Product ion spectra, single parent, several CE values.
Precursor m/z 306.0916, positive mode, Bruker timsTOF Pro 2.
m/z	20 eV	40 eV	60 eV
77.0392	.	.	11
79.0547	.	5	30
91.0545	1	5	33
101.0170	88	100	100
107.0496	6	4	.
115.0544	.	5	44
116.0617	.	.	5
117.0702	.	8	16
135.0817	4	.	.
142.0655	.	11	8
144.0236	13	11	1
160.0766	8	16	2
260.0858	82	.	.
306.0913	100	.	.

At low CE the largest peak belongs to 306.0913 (C14H16N3O3S+); by high CE, 101.0170 (C3H5N2S+) is largest.
ADDUCT	[M+H]+
FRAGMENTS	260.0858 C13H14N3OS+, 160.0766 C10H10NO+, 144.0236 C4H6N3OS+, 142.0655 C10H8N+, 117.0702 C9H9+, 115.0544 C9H7+, 101.0170 C3H5N2S+, 91.0545 C7H7+
FORMULA	C14H15N3O3S
SMILES	CCC(NC(=O)c1snnc1C)(C(=O)O)c1ccccc1
NAME	2-[(4-methyl-1,2,3-thiadiazol-5-yl)formamido]-2-phenylbutanoic acid
